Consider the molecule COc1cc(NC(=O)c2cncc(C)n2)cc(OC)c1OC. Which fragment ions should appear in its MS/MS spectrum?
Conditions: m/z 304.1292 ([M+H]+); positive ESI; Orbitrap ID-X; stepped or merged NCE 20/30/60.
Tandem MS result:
mass:304.1291, ab:67, annotation:C15H18N3O4+
mass:286.1189, ab:100, annotation:C15H16N3O3+
mass:235.0591, ab:24
mass:183.0890, ab:19, annotation:C9H13NO3+
mass:168.0655, ab:29, annotation:C8H10NO3+
mass:152.0466, ab:9, annotation:C8H8O3+
mass:140.0705, ab:9, annotation:C7H10NO2+
mass:139.0501, ab:14
mass:111.0551, ab:74
mass:81.0333, ab:8
mass:66.0336, ab:24
